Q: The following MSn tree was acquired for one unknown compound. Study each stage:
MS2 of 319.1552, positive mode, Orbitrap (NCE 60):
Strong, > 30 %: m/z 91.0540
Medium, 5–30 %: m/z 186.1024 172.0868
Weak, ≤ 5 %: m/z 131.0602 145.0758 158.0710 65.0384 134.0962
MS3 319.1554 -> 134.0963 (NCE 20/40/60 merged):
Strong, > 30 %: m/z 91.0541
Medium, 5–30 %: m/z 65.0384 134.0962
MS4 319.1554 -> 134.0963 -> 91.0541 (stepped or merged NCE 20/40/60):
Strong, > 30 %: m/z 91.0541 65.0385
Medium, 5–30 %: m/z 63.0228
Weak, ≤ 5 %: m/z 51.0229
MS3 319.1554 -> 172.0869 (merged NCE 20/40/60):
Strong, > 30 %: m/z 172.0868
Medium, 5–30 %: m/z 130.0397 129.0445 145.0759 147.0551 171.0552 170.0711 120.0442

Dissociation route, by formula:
C19H19N4O+ -(C10H7N3O)-> C9H12N+ -(C2H5N)-> C7H7+
C19H19N4O+ -(C9H9NO)-> C10H10N3+
{"adduct": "[M+H]+", "formula": "C19H18N4O", "name": "1-benzyl-4-(quinoxalin-2-yl)piperazin-2-one", "smiles": "O=C1CN(c2cnc3ccccc3n2)CCN1Cc1ccccc1"}
